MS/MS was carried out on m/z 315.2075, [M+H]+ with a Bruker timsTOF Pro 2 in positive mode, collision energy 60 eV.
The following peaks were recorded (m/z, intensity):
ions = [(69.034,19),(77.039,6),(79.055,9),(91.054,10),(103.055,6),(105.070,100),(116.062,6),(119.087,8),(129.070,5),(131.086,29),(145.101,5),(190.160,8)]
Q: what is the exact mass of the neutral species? 314.1994. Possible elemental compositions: C11H28ClFN6O (+1.6 ppm), C19H26N2O2 (+2.5 ppm), C14H24F2N6 (-9.0 ppm); 18 CHNOPSFCl formulas within 10 ppm. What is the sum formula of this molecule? C19H26N2O2. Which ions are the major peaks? 131.086 C10H11+; 105.070 C8H9+; 69.034 C4H5O+. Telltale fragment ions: 91.054 = benzyl/tropylium; 77.039 = phenyl. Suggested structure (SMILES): Cc1ccc(CC2CCCN(C(=O)CNC(=O)C3CC3)C2)cc1.
